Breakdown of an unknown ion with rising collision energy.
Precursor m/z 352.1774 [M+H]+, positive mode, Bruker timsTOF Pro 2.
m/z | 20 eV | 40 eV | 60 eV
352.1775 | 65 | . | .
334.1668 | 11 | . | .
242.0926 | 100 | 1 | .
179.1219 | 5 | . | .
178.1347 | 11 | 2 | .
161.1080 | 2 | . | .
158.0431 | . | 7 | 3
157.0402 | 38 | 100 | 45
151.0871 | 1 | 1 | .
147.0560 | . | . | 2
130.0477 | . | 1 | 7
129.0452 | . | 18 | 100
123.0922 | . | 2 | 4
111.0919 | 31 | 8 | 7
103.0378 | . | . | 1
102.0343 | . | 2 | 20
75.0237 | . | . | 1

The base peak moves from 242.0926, C13H12N3O2+, at the lowest energy to 129.0452, C8H5N2+, at the highest.
Question: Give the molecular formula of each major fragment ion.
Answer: 334.1668 C19H20N5O+; 242.0926 C13H12N3O2+; 178.1347 C10H16N3+; 157.0402 C9H5N2O+; 129.0452 C8H5N2+; 111.0919 C6H11N2+; 102.0343 C7H4N+
Question: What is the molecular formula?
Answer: C19H21N5O2
Question: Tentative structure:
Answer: Cc1nn(C)c(C)c1C1OCCC1NC(=O)c1ccc2nccnc2c1
Question: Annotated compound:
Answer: N-[(2R,3S)-2-(1,3,5-trimethyl-1H-pyrazol-4-yl)oxolan-3-yl]quinoxaline-6-carboxamide
